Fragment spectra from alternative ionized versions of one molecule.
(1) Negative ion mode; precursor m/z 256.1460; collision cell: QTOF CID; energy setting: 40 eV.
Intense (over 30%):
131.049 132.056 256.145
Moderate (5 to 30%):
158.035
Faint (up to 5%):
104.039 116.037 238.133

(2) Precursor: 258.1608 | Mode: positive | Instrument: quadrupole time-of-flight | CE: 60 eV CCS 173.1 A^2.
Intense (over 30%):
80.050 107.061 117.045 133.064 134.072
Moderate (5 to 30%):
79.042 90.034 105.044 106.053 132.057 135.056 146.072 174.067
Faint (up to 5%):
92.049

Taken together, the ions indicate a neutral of 257.1533 from 256.1460 as [M-H]-; 257.1535 from 258.1608 as [M+H]+.
Question: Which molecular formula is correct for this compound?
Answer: C15H19N3O
Question: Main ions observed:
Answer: from the [M-H]- precursor, 238.133 C15H16N3-, 158.035 C8H4N3O-, 132.056 C7H6N3-
Question: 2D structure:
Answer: O=C(CC1CCCCC1)Nc1ccc2nc[nH]c2c1
